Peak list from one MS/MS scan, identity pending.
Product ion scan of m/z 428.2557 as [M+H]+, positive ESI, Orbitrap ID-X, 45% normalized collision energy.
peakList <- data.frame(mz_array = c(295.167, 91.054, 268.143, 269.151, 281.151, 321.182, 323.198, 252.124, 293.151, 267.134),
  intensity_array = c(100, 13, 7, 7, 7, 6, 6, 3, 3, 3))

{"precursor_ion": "C25H30N7+", "formula": "C25H29N7", "groups": "tertiary amine; aniline nitrogen; benzene ring; piperazine; pyrazole; pyrimidine", "smiles": "Cc1ccc(Nc2nc(N3CCN(Cc4ccccc4)CC3)nc3c2cnn3C)cc1C", "name": "6-(4-benzylpiperazin-1-yl)-N-(3,4-dimethylphenyl)-1-methyl-1H-pyrazolo[3,4-d]pyrimidin-4-amine"}
